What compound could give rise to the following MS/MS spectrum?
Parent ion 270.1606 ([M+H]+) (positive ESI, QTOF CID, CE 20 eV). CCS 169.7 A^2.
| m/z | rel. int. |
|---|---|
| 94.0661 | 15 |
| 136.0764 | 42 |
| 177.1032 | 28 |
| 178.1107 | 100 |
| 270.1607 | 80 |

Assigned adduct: [M+H]+. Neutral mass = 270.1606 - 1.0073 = 269.1533 Da.
At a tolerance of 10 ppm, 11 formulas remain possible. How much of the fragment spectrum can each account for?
C8H21ClFN7 +0.8 ppm, 92%
C16H19N3O +1.9 ppm, 100%
C13H20FN3O2 -2.3 ppm, 100%
Coverage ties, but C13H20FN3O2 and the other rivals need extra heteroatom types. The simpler C16H19N3O is right (+1.9 ppm; RDBE 9).
Top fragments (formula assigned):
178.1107 C10H14N2O+, loss of C6H6N
177.1032 C10H13N2O+, loss of C6H7N
136.0764 C8H10NO+, loss of C8H10N2
94.0661 C6H8N+, loss of C10H12N2O
Pieces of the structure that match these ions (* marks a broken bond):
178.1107 *N1CCN(c2ccc(O)cc2)CC1
177.1032 *N1CCN(c2ccc(O)cc2)CC1
94.0661 *Cc1cccnc1
The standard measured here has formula C16H19N3O and structure C1CN(c2ccc(O)cc2)CCN1Cc1cccnc1.
